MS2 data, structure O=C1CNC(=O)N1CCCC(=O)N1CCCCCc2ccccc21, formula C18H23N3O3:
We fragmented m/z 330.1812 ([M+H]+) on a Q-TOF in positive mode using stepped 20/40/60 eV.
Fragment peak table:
mass_to_charge = [85.0396,106.0655,113.0353,126.0556,141.0668,162.1288,169.0622,330.1824]
i = [12,42,17,30,64,48,32,100]
